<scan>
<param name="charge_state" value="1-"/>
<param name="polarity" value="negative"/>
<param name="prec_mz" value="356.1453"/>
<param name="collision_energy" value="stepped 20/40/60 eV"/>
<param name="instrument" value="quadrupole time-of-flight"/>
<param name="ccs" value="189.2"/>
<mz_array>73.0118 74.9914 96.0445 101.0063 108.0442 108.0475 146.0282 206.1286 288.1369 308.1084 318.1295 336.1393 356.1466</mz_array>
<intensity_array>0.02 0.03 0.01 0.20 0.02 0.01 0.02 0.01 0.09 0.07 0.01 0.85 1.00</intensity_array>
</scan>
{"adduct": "[M-H]-", "formula": "C16H24FN3O3S", "precursor_ion": "C16H23FN3O3S-", "rdbe": "6", "smiles": "Cc1nc(CN2CC(F)CC2CNC(=O)C2(O)CCSC2)oc1C"}
